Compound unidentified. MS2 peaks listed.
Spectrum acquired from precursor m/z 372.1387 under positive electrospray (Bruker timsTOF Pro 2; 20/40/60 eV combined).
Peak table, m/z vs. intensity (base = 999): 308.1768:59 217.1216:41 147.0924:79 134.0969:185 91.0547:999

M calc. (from [M+H]+): 372.1387 - 1.0073 = 371.1314 Da
Mass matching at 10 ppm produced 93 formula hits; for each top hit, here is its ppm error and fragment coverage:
C16H22FN3O4S -0.2 ppm, 100%
C17H26NO4PS -1.6 ppm, 100%
C19H21N3O3S +2.9 ppm, 100%
Rather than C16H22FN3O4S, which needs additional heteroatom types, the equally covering C19H21N3O3S is selected (+2.9 ppm, RDBE 11).
Fragment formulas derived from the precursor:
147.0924 C9H11N2+, loss of C10H11NO3S
91.0547 C7H7+, loss of C12H15N3O3S; benzyl/tropylium
The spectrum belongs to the C19H21N3O3S compound CCc1ccc(-c2noc(C(C)NS(=O)(=O)Cc3ccccc3)n2)cc1.
